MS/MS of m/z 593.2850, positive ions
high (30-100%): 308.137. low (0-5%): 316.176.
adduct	[2M+Na]+
neutral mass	285.1477
formula	C16H19N3O2
fragments	308.137 C16H19N3NaO2+
instrument	Bruker timsTOF Pro 2
collision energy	40 eV
ccs	246.9
